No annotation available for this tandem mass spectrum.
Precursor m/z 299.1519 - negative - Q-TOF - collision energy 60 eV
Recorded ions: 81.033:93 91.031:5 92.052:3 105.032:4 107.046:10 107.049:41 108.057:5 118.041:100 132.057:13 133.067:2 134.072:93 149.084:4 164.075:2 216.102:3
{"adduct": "[M-H]-", "formula": "C16H20N4O2", "name": "1-[4-(methoxymethyl)benzoyl]-2-(1H-1,2,4-triazol-3-yl)piperidine", "smiles": "COCc1ccc(C(=O)N2CCCCC2c2nc[nH]n2)cc1"}
